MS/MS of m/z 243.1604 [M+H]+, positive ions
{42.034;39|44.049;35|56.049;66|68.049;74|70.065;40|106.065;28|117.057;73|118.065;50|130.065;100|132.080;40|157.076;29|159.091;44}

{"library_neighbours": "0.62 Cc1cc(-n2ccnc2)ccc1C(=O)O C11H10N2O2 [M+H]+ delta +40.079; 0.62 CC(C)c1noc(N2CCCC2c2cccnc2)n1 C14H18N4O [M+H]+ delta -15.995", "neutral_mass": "242.1531", "formula": "C14H18N4", "fragments": "159.091 C10H11N2+, 68.049 C4H6N+, 56.049 C3H6N+", "smiles": "Cc1cc(N2CCNCC2)n(-c2ccccc2)n1", "instrument": "Orbitrap ID-X", "collision_energy": "NCE 60%"}
